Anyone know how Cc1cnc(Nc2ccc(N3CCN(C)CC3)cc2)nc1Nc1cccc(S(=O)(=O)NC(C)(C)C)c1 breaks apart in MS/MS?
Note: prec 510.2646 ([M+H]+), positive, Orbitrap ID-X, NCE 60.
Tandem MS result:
strong (>30%): 58.0649 [C3H8N+] 70.0648 [C4H8N+] 316.1562 [C19H18N5+]
medium (5-30%): 56.0493 [C3H6N+] 72.0804 [C4H10N+] 97.0757 [C5H9N2+] 159.0915 [C10H11N2+] 223.0981 [C13H11N4+] 232.0871 238.0646 275.1295 [C17H15N4+] 288.1251 [C17H14N5+] 297.1140 [C19H13N4+] 299.1281 304.1562 [C18H18N5+] 314.1403 [C19H16N5+] 369.1132 395.1282 [C19H19N6O2S+] 397.1444 [C19H21N6O2S+] 454.2023 [C22H28N7O2S+]
